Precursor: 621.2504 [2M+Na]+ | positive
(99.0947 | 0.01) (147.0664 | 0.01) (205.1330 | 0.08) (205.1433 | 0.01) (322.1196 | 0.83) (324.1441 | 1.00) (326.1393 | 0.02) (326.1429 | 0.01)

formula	C13H21N3O3S
precursor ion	C26H42N6NaO6S2+
smiles	C(c1ccn(C)c(=O)c1)N1CCCC(NS(C)(=O)=O)C1
name	N-{1-[(1-methyl-2-oxo-1,2-dihydropyridin-4-yl)methyl]piperidin-3-yl}methanesulfonamide
instrument	Bruker timsTOF Pro 2
collision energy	stepped 20/40/60 eV
ccs	236.1
